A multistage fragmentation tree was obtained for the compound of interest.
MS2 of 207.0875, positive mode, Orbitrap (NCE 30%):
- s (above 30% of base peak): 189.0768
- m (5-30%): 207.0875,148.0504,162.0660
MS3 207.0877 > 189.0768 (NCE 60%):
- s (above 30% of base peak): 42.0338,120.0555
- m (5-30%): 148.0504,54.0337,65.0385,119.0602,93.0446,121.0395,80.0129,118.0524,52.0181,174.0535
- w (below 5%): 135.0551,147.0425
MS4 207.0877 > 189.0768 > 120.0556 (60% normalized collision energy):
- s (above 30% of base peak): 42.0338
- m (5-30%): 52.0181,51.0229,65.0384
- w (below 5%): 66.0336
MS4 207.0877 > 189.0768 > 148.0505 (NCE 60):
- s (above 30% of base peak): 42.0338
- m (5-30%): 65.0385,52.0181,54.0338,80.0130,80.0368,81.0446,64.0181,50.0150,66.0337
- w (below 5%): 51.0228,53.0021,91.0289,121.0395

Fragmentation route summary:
C9H11N4O2+ -(H2O)-> C9H9N4O+ -(C2H3N)-> C7H6N3O+
What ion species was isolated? [M+H]+. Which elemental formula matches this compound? C9H10N4O2. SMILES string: Cn1cc(-c2nn(C)cc2C(=O)O)cn1.
